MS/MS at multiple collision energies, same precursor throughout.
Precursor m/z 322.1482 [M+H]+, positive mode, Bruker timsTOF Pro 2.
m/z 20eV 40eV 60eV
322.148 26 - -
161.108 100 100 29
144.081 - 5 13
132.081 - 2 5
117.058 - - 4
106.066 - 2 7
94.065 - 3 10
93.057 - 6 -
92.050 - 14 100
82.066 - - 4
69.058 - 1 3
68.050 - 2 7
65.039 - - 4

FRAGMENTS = 144.081 C10H10N+
FORMULA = C15H17F2N5O
SMILES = O=C(Nc1cnn(C(F)F)c1)C1CCCN1Cc1ccccn1
